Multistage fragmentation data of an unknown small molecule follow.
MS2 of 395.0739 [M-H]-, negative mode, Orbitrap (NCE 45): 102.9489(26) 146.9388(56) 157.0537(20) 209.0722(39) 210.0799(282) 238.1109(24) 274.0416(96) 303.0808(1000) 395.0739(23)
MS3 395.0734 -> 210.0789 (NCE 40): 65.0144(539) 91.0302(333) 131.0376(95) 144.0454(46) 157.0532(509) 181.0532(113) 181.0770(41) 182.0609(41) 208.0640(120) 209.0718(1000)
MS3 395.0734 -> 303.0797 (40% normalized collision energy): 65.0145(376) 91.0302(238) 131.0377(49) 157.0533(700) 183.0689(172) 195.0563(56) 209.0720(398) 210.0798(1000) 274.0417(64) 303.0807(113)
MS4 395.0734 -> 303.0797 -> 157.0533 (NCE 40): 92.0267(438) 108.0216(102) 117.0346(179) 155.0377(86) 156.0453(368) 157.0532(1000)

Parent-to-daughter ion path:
C17H19N2O5S2- -(C2H4O2S)-> C15H15N2O3S-
Q: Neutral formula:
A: C17H20N2O5S2
Q: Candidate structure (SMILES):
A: CCOc1ccc(S(=O)(=O)Nc2cccc(N3CCCS3(=O)=O)c2)cc1
